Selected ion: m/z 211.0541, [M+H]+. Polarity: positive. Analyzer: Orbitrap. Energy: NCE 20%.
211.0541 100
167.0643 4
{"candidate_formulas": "C7H4F2N6 (+1.3 ppm), C9H10N2O2S (+2.5 ppm), C6H11FN2O3S (-2.9 ppm), C8H12ClFO3 (+4.4 ppm); 6 CHNOPSFCl formulas within 5 ppm", "formula": "C9H10N2O2S", "smiles": "CCc1nc2sc(C)cn2c1C(=O)O", "name": "6-Ethyl-2-methylimidazo[2,1-b]thiazole-5-carboxylic acid"}
